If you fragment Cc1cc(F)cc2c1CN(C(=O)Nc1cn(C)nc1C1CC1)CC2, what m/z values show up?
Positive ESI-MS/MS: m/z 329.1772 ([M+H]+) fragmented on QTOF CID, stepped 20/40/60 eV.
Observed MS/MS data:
strong (>30%): 164.0825 329.1778
medium (5-30%): 136.0508 137.0746 149.0591 166.1030
weak (<5%): 69.0454 95.0617 109.0766 119.0607 120.0557 122.0743 174.0716 192.0826
